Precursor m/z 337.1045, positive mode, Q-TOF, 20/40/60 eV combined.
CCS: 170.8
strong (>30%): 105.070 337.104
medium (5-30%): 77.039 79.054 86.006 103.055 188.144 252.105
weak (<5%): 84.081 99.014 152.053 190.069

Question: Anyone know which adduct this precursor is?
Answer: [M+H]+
Question: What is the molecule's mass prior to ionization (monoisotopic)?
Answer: 336.0966
Question: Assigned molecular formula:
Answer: C16H20N2O2S2
Question: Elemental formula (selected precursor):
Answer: C16H21N2O2S2+
Question: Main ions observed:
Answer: 252.105 C13H18NO2S+; 152.053 C8H10NS+; 105.070 C8H9+; 103.055 C8H7+; 86.006 C3H4NS+; 79.054 C6H7+; 77.039 C6H5+
Question: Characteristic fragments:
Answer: 84.081 = tetrahydropyridinium (piperidine type), 77.039 = phenyl
Question: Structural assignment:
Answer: s1ccnc1C1CCCCN1S(=O)(=O)CCc1ccccc1
